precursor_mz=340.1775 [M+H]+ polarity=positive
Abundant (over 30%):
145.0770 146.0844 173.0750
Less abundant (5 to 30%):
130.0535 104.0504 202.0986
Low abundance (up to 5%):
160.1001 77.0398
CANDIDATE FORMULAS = C18H21N5O2 (+2.1 ppm), C17H26ClN3O2 (-3.3 ppm), C15H27F2NO3S (+6.6 ppm), C15H25N5O2S (-7.9 ppm); 33 CHNOPSFCl formulas within 10 ppm
FORMULA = C18H21N5O2
SMILES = Cc1noc(C2CCN(C(=O)c3ccc4c(c3)nc(C)n4C)CC2)n1
INSTRUMENT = Bruker timsTOF Pro 2
COLLISION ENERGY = 60 eV
CCS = 193.5
